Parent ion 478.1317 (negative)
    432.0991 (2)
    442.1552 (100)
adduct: [M+Cl]-
candidate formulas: C19H33ClF2NO2PS (-0.7 ppm), C21H25N5O4S (-1.0 ppm), C16H28F2N3O7P (-2.2 ppm); 101 CHNOPSFCl formulas within 5 ppm
formula: C21H25N5O4S
fragments: 442.1552 C21H24N5O4S-
neutral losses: ClH (hydrogen chloride) to 442.1552
smiles: C1CN(S(=O)(=O)c2cc(-c3[nH]ncc3C(=O)N(C)C)oc2C)CCN1c1ccccc1
name: N,N-DIMETHYL-5-{5-METHYL-4-[(4-PHENYLPIPERAZIN-1-YL)SULFONYL]FURAN-2-YL}-1H-PYRAZOLE-4-CARBOXAMIDE
instrument: Orbitrap ID-X
collision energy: NCE 15%
